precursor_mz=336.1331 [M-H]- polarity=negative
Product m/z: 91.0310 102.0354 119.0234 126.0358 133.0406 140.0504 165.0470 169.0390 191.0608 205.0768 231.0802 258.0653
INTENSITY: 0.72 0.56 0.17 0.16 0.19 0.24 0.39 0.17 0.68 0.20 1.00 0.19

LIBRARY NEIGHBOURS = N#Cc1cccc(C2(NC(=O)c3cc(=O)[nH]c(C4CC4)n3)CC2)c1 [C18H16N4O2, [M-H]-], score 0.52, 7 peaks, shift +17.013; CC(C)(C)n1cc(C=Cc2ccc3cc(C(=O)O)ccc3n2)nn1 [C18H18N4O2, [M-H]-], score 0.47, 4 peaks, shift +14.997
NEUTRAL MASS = 337.1402
FORMULA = C17H18F3N3O
PRECURSOR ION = C17H17F3N3O-
FRAGMENTS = 205.0768 C14H9N2-, 191.0608 C13H7N2-, 169.0390 C10H5N2O-, 140.0504 C10H6N-, 102.0354 C7H4N-
SMILES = CN1CC(C(=O)NC2(c3cccc(C#N)c3)CC2)C(C(F)(F)F)C1
INSTRUMENT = Bruker timsTOF Pro 2
COLLISION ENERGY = 60 eV
CCS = 176.8
